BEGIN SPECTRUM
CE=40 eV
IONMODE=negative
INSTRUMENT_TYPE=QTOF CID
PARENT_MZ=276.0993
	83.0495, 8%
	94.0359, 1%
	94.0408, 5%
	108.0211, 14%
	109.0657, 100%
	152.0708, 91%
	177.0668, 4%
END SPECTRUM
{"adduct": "[M-H]-", "neutral_mass": "277.1063", "precursor_ion": "C13H14N3O4-", "fragments": "152.0708 C8H10NO2-; 109.0657 C7H9O-; 108.0211 C4H2N3O-", "formula": "C13H15N3O4", "rdbe": "8", "groups": "carboxylic acid, amide, furan, pyrazole", "smiles": "CC(C)c1ccoc1C(=O)Nc1ccn(CC(=O)O)n1"}
